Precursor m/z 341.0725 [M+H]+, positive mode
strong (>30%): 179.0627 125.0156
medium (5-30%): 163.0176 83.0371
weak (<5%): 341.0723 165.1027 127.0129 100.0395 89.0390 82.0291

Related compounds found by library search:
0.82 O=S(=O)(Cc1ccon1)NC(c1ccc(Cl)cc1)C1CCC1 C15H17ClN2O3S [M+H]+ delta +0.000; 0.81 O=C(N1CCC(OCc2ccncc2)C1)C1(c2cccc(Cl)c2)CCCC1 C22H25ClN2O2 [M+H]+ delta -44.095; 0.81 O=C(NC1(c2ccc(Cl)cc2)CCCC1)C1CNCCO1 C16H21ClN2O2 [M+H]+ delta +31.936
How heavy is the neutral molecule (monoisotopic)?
340.0648
Which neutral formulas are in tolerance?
C15H17ClN2O3S (+1.1 ppm), C11H16O12 (+3.1 ppm), C13H14ClFN6S (-6.2 ppm); 116 CHNOPSFCl formulas within 10 ppm
Molecular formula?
C15H17ClN2O3S
Give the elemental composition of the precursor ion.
C15H18ClN2O3S+
Main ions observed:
179.0627 C11H12Cl+; 125.0156 C7H6Cl+; 89.0390 C7H5+; 83.0371 C4H5NO+; 82.0291 C4H4NO+
Which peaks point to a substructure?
125.0156 = chlorobenzyl
Functional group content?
sulfonamide, benzene ring, aryl chloride
Any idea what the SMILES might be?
O=S(=O)(Cc1ccno1)NC(c1ccc(Cl)cc1)C1CCC1
Instrument:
Bruker timsTOF Pro 2
Collision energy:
stepped 20/40/60 eV
Collision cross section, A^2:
185.8
